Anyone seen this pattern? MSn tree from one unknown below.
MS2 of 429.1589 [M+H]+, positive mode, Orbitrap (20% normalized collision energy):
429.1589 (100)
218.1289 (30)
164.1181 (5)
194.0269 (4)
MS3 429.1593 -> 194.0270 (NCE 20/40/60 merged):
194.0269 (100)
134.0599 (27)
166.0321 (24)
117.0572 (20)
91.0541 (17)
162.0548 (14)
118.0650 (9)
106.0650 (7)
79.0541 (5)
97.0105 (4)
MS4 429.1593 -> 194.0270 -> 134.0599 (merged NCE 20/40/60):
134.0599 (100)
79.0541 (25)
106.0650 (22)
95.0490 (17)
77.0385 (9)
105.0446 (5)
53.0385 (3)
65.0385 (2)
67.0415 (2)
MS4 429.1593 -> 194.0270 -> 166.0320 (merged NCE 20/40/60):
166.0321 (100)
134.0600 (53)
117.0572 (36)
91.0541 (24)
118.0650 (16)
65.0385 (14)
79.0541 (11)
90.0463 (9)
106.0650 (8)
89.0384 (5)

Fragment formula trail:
C21H25N4O4S+ -(C12H17N3O2)-> C9H8NO2S+ -(COS)-> C8H8NO+
C21H25N4O4S+ -(C12H17N3O2)-> C9H8NO2S+ -(CO)-> C8H8NOS+
{"formula": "C21H24N4O4S", "name": "1-METHYL-5-{3-OXO-3-[4-(PYRIDIN-2-YL)PIPERAZIN-1-YL]PROPANESULFONYL}-2,3-DIHYDRO-1H-INDOL-2-ONE", "smiles": "CN1C(=O)Cc2cc(S(=O)(=O)CCC(=O)N3CCN(c4ccccn4)CC3)ccc21"}
